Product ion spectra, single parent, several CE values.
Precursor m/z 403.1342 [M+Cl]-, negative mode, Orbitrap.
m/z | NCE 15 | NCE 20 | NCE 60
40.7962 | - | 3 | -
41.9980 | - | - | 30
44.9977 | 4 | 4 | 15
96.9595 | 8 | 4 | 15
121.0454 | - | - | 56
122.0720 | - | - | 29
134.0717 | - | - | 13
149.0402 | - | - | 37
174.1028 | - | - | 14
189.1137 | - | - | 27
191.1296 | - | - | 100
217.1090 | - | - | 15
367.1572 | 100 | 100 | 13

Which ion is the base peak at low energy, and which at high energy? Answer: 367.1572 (C20H20FN4O2-) and 191.1296 (C10H15N4-), respectively.
FRAGMENTS	367.1572 C20H20FN4O2-; 217.1090 C11H13N4O-; 191.1296 C10H15N4-; 189.1137 C10H13N4-; 174.1028 C10H12N3-; 134.0717 C7H8N3-; 122.0720 C6H8N3-; 121.0454 C8H6F-
FORMULA	C20H21FN4O2
SMILES	C1CCN(C(=O)c2oc3ccc(F)cc3c2C)CC1c1n[nH]c(C2CC2)n1
